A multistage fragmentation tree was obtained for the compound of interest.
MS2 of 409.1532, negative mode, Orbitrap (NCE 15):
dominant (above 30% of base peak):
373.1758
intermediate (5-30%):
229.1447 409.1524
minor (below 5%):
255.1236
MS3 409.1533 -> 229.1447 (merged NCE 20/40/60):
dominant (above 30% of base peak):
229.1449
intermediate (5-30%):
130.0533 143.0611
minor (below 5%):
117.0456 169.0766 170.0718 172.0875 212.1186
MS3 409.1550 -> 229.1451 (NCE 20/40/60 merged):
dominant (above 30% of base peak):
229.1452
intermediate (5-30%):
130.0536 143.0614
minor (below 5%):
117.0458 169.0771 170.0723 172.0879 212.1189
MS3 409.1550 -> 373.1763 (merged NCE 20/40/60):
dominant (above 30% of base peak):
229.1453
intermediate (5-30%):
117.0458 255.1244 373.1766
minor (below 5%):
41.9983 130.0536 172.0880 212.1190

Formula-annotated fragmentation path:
C21H22ClN6O- -(C8H5ClN2O)-> C13H17N4-
C21H22ClN6O- -(C8H5ClN2O)-> C13H17N4-
C21H22ClN6O- -(ClH)-> C21H21N6O-
1. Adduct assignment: [M+Cl]-
2. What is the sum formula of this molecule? C21H22N6O
3. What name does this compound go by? Glasdegib
4. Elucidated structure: CN1CCC(NC(=O)Nc2ccc(C#N)cc2)CC1c1nc2ccccc2[nH]1
